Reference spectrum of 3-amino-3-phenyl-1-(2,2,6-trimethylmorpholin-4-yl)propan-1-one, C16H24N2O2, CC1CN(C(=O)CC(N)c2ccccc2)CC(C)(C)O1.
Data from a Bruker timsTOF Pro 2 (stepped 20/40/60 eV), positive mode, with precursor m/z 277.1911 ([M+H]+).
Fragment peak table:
strong (>30%): 156.103 [C8H14NO2+]
medium (5-30%): 73.065 [C4H9O+] 84.045 [C4H6NO+] 106.066 [C7H8N+] 260.165 [C16H22NO2+] 277.192 [C16H25N2O2+]
weak (<5%): 112.112 [C7H14N+]
CCS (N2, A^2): 170.9
